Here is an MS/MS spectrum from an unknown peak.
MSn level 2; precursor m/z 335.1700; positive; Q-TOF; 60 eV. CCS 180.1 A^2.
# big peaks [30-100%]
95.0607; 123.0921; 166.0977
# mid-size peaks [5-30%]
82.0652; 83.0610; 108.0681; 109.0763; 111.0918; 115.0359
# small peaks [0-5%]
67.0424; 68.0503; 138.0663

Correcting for [M+H]+, the parent compound comes out at 335.1700 - 1.0073 = 334.1627 Da.
Candidates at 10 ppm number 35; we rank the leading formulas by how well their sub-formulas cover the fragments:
C14H21F3N4O2 +3.2 ppm, 100%
C12H18N10O2 +3.9 ppm, 100%
C16H22N4O4 -4.1 ppm, 100%
C11H22N6O6 +7.9 ppm, 100%
C19H21F3N2 -8.9 ppm, 100%
Fragment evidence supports C14H21F3N4O2 and C12H18N10O2 equally; accepted formula C14H21F3N4O2 at +3.2 ppm with RDBE 5.
Identify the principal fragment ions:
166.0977 C8H12N3O+, loss of C6H10F3NO
123.0921 C7H11N2+, loss of C7H11F3N2O2
115.0359 C6H5F2+, loss of C8H17FN4O2
111.0918 C6H11N2+, loss of C8H11F3N2O2
109.0763 C6H9N2+, loss of C8H13F3N2O2
108.0681 C6H8N2+, loss of C8H14F3N2O2
95.0607 C5H7N2+, loss of C9H15F3N2O2
83.0610 C4H7N2+, loss of C10H15F3N2O2
82.0652 C5H8N+, loss of C9H14F3N3O2
Parts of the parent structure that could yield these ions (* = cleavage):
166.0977 *C(=O)NCc1cn(C)nc1CC
123.0921 *Cc1cn(C)nc1CC
111.0918 *c1cn(C)nc1CC
109.0763 *c1cn(C)nc1CC
The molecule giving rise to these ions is CCc1nn(C)cc1CNC(=O)N1CCC(O)(C(F)(F)F)CC1 (C14H21F3N4O2).
